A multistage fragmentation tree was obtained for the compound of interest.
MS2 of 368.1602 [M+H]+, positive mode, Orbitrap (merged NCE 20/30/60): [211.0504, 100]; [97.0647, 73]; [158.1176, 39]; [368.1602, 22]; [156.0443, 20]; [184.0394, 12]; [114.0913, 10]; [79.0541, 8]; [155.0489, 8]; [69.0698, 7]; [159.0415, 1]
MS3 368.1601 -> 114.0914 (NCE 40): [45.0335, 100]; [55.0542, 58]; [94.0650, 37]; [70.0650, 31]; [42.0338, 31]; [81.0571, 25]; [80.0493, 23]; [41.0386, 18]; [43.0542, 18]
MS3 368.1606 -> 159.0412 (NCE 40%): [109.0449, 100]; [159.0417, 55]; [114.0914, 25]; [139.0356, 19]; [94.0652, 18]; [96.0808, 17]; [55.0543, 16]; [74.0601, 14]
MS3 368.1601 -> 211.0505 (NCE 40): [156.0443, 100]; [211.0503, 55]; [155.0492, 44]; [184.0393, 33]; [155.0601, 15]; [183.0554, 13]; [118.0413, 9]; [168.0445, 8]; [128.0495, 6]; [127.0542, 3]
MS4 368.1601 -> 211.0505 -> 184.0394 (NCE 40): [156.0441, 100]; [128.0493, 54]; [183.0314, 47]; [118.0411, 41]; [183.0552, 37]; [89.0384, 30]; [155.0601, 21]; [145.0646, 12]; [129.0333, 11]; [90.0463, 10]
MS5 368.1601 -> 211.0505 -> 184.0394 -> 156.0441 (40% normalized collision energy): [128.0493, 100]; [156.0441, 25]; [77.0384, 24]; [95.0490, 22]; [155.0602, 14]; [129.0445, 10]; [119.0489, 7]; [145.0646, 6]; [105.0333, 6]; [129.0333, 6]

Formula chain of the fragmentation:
C20H22N3O4+ -(C14H10N2O3)-> C6H12NO+
C20H22N3O4+ -(C8H15NO2)-> C12H7N2O2+ -(CHN)-> C11H6NO2+ -(CO)-> C10H6NO+
Formula: C20H21N3O4
Smiles: O=C(c1cn[nH]c1-c1cc2ccccc2o1)N1CCOC2(CCCOC2)C1
